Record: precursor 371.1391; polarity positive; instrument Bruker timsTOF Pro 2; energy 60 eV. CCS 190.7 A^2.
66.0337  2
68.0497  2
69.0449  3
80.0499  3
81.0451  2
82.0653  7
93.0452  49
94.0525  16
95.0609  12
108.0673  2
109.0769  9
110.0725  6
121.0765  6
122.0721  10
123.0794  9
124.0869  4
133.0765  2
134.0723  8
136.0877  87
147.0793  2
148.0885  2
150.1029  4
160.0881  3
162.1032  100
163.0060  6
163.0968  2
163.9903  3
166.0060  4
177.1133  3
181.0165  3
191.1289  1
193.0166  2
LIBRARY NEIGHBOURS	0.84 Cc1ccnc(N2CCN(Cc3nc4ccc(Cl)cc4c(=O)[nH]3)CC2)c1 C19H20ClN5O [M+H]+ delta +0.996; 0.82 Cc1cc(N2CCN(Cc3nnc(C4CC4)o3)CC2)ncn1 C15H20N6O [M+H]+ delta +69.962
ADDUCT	[M+H]+
FORMULA	C18H19ClN6O
SMILES	Cc1nccc(N2CCN(Cc3nc4ccc(Cl)cc4c(=O)[nH]3)CC2)n1
